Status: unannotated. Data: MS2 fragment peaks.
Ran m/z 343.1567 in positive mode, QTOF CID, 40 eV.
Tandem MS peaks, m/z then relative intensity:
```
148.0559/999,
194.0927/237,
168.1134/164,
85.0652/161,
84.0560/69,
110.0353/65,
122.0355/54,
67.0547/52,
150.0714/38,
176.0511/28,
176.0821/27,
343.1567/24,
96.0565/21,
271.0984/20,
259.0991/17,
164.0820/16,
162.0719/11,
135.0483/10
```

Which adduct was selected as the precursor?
[M+H]+
Formula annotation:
C18H19FN4O2
Please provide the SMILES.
O=C(Cc1c[nH]c2cc(F)ccc12)Nc1cnn(CC2CCCO2)c1
